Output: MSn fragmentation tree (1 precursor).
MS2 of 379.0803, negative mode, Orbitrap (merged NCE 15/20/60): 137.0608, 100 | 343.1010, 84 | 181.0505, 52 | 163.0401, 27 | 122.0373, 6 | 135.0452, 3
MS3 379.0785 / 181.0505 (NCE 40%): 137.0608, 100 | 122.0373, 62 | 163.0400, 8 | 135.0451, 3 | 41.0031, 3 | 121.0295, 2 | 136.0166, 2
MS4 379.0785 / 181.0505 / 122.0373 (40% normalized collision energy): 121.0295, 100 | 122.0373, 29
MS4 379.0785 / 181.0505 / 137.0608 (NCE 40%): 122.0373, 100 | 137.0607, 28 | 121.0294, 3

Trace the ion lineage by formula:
C15H20ClO9-, minus C6H11ClO5 gives C9H9O4-, minus C2H3O2 gives C7H6O2-
C15H20ClO9-, minus C6H11ClO5 gives C9H9O4-, minus CO2 gives C8H9O2-
Note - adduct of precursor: [M+Cl]-. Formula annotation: C15H20O9. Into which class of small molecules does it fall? Carbohydrates and carbohydrate conjugates. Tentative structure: O=C(O)CCc1cccc(O)c1OC1OC(CO)C(O)C(O)C1O.
